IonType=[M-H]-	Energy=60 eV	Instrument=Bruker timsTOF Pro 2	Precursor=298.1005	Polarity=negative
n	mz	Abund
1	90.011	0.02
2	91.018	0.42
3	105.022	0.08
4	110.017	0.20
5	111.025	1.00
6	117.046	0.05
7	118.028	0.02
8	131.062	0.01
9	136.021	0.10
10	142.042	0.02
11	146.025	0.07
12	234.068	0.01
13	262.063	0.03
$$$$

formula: C16H14FN3O2
groups: amide, phenol, benzene ring, imidazole, aryl fluoride
smiles: Fc1cc(O)ccc1C(=O)NCc1nc2ccccc2n1C
